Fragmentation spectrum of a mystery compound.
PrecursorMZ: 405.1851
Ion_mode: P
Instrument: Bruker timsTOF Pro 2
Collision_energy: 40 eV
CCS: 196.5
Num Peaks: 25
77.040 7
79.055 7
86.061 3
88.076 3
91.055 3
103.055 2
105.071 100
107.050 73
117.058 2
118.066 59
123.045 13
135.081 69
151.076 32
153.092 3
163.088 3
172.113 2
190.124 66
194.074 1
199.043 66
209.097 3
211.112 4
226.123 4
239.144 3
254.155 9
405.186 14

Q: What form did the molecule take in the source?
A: [M+H]+
Q: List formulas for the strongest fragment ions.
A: 199.043 C9H11O3S+, 190.124 C12H16NO+, 135.081 C9H11O+, 118.066 C8H8N+, 107.050 C7H7O+, 105.071 C8H9+, 79.055 C6H7+, 77.040 C6H5+
Q: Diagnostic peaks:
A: 91.055 = benzyl/tropylium, 77.040 = phenyl
Q: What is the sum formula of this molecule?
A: C21H28N2O4S
Q: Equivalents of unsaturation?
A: 9
Q: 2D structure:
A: CCOc1ccc(S(=O)(=O)NCc2ccccc2CN2CCC(O)C2)c(C)c1
